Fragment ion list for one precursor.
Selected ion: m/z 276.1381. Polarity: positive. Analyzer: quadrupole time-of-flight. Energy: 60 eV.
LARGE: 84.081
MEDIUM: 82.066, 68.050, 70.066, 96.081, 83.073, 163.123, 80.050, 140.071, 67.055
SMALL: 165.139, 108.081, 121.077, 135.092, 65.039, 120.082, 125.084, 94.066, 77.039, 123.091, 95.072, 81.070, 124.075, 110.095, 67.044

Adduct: [M+H]+
Formula: C11H21N3O3S
Smiles: CNS(=O)(=O)CC(=O)N(CC1CCCN1)C1CC1
